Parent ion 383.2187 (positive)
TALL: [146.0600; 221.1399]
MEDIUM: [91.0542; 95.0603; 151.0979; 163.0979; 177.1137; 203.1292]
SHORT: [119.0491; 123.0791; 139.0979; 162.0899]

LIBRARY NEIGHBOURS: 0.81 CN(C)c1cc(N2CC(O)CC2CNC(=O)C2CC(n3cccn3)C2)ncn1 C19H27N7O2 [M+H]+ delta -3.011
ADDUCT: [M+H]+
NEUTRAL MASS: 382.2117
CANDIDATE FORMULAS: C20H26N6O2 (-0.8 ppm), C17H35O7P (-1.6 ppm), C21H35O2PS (+4.9 ppm); 32 CHNOPSFCl formulas within 5 ppm
FORMULA: C20H26N6O2
DIAGNOSTIC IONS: 91.0542 = benzyl/tropylium
GROUPS: alcohol, methoxy, secondary amine, nitrile, benzene ring, pyrrolidine, pyrimidine
SMILES: n1cnc(N(C)C)cc1N1CC(O)CC1CNCc1ccc(OC)c(C#N)c1
INSTRUMENT: Orbitrap ID-X
COLLISION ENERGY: NCE 60
